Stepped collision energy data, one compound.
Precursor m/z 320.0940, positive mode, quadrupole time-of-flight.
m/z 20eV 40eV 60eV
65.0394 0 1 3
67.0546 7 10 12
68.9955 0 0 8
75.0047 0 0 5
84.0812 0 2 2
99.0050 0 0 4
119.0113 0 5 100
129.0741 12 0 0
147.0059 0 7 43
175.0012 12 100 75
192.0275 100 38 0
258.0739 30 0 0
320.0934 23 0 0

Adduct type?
[M+H]+
Assigned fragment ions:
258.0739 C12H11F3NO2+; 147.0059 C6H2F3O+; 129.0741 C7H13S+; 119.0113 C5H2F3+; 67.0546 C5H7+
Neutral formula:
C14H16F3NO2S
Which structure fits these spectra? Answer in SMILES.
CCSC1CCC(NC(=O)c2cc(F)c(F)c(O)c2F)C1
Which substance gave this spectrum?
N-[3-(ethylsulfanyl)cyclopentyl]-2,4,5-trifluoro-3-hydroxybenzamide
